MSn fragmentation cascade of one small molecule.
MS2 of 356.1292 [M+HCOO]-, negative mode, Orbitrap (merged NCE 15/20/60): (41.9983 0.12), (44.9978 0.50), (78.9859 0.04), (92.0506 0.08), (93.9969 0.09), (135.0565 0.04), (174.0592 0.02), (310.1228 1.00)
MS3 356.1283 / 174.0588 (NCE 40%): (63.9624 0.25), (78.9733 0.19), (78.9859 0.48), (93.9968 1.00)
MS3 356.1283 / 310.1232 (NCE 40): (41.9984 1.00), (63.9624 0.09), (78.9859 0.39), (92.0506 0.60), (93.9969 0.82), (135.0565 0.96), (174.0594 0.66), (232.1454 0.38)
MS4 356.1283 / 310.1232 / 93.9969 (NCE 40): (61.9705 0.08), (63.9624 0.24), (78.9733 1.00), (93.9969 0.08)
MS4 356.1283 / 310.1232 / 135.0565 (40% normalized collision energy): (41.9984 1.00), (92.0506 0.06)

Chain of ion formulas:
C15H22N3O5S-, minus C8H10N2O3 gives C7H12NO2S-
C15H22N3O5S-, minus CH2O2 gives C14H20N3O3S-, minus C13H16N2O gives CH4NO2S-
C15H22N3O5S-, minus CH2O2 gives C14H20N3O3S-, minus C7H13NO2S gives C7H7N2O-
Molecular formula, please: C14H21N3O3S. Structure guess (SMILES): C1(CNC(=O)c2cccnc2C)CCN(S(C)(=O)=O)CC1.
